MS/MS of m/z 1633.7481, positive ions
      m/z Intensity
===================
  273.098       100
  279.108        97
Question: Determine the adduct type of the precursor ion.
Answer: [M+H]+
Question: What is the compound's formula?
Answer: C74H120O39
Question: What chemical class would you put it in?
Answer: Terpene glycosides
Question: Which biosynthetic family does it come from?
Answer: Terpenoids > Triterpenoids
Question: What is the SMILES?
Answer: C1C=C2C3CC(C)(C)CCC3(C(=O)OC3OC(CO)C(O)C(O)C3OC3OC(C)C(OC4OCC(O)C(OC5OCC(O)C(O)C5O)C4O)C(O)C3OC3OC(CO)C(O)C(O)C3O)C(O)CC2(C)C2(C)CCC3C(C)(C)C(OC4OC(COC5OCC(O)C(O)C5OC5OCC(O)C(O)C5O)C(O)C(O)C4O)CCC3(C)C12
Question: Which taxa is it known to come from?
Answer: Gleditsia sinensis
Question: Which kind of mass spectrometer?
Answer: Orbitrap ID-X
Question: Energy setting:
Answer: 15% (normalized)
